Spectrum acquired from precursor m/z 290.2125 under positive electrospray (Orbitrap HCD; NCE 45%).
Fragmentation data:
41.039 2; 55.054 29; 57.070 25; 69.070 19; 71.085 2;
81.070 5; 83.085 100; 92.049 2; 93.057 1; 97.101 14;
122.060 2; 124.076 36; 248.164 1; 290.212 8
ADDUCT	[M+H]+
FORMULA	C18H27NO2
SMILES	COc1ccc(NC(=O)C2CC(C)CCC2C(C)C)cc1
